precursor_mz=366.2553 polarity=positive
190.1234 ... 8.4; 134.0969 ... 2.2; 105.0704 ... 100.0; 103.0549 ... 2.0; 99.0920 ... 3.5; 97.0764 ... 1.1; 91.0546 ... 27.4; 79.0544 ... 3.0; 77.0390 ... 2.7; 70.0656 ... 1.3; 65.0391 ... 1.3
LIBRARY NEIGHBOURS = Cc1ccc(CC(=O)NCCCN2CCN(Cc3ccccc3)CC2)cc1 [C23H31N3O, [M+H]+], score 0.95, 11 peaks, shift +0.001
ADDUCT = [M+H]+
FORMULA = C23H31N3O
FRAGMENTS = 190.1234 C12H16NO+, 105.0704 C8H9+, 99.0920 C5H11N2+, 91.0546 C7H7+, 79.0544 C6H7+
RDBE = 10
GROUPS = amide, tertiary amine, benzene ring, piperazine
SMILES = Cc1ccccc1CC(=O)NCCCN1CCN(Cc2ccccc2)CC1
INSTRUMENT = Bruker timsTOF Pro 2
COLLISION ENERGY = 60 eV
CCS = 196.6
